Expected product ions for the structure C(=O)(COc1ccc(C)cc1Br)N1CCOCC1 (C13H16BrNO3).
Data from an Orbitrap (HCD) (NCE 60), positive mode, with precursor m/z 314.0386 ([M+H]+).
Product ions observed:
#peak_mz;rel_int;ion
72.0439;100;C3H6NO+
44.0492;78;C2H6N+
100.0751;73;C5H10NO+
56.0491;65;C3H6N+
86.0595;58;C4H8NO+
57.0569;52;C3H7N+
92.0615;38;C7H8+
87.0674;27;C4H9NO+
88.0752;26;C4H10NO+
198.9747;26;C8H8BrO+
70.0647;20;C4H8N+
120.0565;16;C8H8O+
